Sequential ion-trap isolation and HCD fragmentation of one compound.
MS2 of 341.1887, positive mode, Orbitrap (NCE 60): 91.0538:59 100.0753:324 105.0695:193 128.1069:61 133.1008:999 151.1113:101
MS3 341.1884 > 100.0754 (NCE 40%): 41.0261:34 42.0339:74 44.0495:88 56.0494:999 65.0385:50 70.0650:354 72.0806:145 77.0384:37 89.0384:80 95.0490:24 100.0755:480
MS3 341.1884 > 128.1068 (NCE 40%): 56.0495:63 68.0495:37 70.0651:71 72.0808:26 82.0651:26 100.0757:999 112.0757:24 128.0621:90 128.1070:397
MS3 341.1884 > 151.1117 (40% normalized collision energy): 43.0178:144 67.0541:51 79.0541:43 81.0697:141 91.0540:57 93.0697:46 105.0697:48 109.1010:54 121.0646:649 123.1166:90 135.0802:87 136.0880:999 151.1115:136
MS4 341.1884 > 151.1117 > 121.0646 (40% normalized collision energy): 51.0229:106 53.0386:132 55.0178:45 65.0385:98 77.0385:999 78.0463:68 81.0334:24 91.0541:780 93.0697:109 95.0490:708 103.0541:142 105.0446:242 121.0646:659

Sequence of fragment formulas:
C17H29N2O3S+ -(C12H19NO2S)-> C5H10NO+
C17H29N2O3S+ -(C10H15NO2S)-> C7H14NO+
ADDUCT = [M+H]+
FORMULA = C17H28N2O3S
SMILES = Cc1cc(C)c(C)c(S(=O)(=O)NCCCN2CCOCC2)c1C
